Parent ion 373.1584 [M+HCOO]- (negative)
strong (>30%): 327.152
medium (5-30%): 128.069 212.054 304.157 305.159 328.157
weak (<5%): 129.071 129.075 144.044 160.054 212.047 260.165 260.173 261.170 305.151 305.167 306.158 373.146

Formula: C16H22F2N2O3. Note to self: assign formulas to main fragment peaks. 327.152 C16H21F2N2O3-, 212.054 C10H8F2NO2-. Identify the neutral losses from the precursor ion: CH2O2 (formic acid from the adduct) to 327.152. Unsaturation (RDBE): 6. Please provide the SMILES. CC1CN(C(=O)NCc2cccc(OCC(F)F)c2)CC(C)O1. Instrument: Bruker timsTOF Pro 2. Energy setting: stepped 20/40/60 eV. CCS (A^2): 185.5.
